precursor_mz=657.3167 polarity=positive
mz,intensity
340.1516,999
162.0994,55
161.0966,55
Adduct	[2M+Na]+
Formula	C18H23NO4
Groups	amide, alcohol, benzene ring, pyrrolidine
Smiles	Cc1ccccc1C1CCCN1C(=O)C1=CC(O)C(O)C(O)C1
Instrument	Bruker timsTOF Pro 2
Collision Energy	40 eV
Ccs	250.5
